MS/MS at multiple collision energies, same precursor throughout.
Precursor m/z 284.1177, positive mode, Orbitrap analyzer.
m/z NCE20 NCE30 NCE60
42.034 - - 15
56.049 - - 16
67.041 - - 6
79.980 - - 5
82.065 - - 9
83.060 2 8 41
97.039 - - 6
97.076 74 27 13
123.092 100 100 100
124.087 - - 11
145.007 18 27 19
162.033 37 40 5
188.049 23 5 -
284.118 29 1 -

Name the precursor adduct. [M+H]+
What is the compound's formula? C11H17N5O2S
2D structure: Cc1c(C(C)NS(=O)(=O)c2cnn(C)c2)cnn1C
